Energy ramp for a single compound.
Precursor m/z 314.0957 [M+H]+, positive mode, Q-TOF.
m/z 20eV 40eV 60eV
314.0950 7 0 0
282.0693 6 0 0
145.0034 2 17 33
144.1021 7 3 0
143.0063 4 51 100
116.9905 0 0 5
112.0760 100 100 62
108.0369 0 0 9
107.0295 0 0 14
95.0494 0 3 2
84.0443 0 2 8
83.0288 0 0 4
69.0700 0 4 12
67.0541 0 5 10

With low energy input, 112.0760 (C6H10NO+) is the prominent product ion; with high energy input, 143.0063 (C7H5ClF+) is.
fragments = 143.0063 C7H5ClF+; 112.0760 C6H10NO+; 107.0295 C7H4F+; 69.0700 C5H9+
formula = C15H17ClFNO3
smiles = COC(=O)C1CCC(NC(=O)Cc2c(F)cccc2Cl)C1
